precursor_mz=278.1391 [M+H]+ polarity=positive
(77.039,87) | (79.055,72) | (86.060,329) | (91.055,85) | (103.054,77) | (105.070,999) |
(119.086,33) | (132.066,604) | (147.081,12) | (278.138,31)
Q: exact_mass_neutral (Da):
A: 277.1314
Q: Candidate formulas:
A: C15H19NO4 (+1.5 ppm), C8H16F5N5 (-2.8 ppm), C16H20FNS (+6.4 ppm), C13H16FN5O (-7.5 ppm), C15H20ClN3 (-9.9 ppm); 15 CHNOPSFCl formulas within 10 ppm
Q: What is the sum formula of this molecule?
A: C15H19NO4
Q: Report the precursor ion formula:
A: C15H20NO4+
Q: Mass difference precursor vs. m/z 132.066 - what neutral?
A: C10H10O
Q: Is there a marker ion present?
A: 91.055 = benzyl/tropylium; 77.039 = phenyl
Q: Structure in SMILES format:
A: O=C(CC(C)c1ccccc1)N1CCOCC1C(=O)O
Q: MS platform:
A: Bruker timsTOF Pro 2
Q: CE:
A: stepped 20/40/60 eV
Q: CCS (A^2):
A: 162.0
